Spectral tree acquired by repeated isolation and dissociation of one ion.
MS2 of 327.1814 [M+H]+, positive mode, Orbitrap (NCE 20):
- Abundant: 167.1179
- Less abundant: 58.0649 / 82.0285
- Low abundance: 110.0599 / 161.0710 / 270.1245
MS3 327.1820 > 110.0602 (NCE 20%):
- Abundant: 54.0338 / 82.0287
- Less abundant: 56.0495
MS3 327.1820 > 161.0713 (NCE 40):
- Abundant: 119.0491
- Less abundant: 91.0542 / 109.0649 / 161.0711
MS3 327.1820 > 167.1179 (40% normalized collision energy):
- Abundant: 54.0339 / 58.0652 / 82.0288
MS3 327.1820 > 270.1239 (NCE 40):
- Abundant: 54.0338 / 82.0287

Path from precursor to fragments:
C18H23N4O2+ -(C12H15N3O)-> C6H8NO+
C18H23N4O2+ -(C9H14N2O)-> C9H9N2O+
C18H23N4O2+ -(C9H8N2O)-> C9H15N2O+
C18H23N4O2+ -(C3H7N)-> C15H16N3O2+
Assigned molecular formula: C18H22N4O2. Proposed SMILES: c1c(C)cccc1-c1nnc(C(C)N(C)Cc2conc2CC)o1. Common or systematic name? [(3-ethyl-1,2-oxazol-4-yl)methyl](methyl){1-[5-(3-methylphenyl)-1,3,4-oxadiazol-2-yl]ethyl}amine.
